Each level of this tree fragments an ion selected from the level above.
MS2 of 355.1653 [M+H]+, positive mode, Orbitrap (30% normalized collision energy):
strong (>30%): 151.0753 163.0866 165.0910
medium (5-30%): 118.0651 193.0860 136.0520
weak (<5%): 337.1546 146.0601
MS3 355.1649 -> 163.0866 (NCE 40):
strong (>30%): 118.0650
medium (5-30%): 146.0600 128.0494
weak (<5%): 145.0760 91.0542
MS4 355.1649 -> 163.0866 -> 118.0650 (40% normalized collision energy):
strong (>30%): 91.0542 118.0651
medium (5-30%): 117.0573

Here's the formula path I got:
C20H23N2O4+ -(C11H12O3)-> C9H11N2O+ -(CH3NO)-> C8H8N+
{"formula": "C20H22N2O4", "smiles": "COc1cccc(CCC(=O)NC2Cc3ccccc3NC2=O)c1OC"}
